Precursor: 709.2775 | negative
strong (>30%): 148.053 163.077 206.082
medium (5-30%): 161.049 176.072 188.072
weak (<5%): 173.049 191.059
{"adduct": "[2M-H]-", "formula": "C20H21NO5", "fragments": "206.082 C11H12NO3-, 188.072 C11H10NO2-, 176.072 C10H10NO2-, 163.077 C10H11O2-, 148.053 C9H8O2-", "smiles": "COc1ccc2c(c1)CC(C(=O)NCC(C(=O)O)c1ccccc1)CO2", "instrument": "Bruker timsTOF Pro 2", "collision_energy": "60 eV", "ccs": "259.4"}
